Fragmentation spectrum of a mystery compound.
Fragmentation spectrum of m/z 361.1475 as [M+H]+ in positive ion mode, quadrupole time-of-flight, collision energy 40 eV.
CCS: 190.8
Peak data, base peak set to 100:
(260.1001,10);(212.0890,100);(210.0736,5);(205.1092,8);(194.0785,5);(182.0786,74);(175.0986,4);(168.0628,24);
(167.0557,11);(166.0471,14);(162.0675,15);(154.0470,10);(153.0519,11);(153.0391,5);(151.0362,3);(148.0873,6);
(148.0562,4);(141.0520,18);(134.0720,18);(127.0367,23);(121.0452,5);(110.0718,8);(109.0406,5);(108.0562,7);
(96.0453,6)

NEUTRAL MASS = 360.1398
PRECURSOR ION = C18H19F2N4O2+
FRAGMENTS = 212.0890 C11H12F2NO+; 182.0786 C10H10F2N+; 168.0628 C9H8F2N+
FORMULA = C18H18F2N4O2
RDBE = 11
GROUPS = tertiary amine, benzene ring, morpholine, pyrazole, aryl fluoride
SMILES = c1c(-c2cnn(C)c2)noc1CN1CCOC(c2ccc(F)cc2F)C1
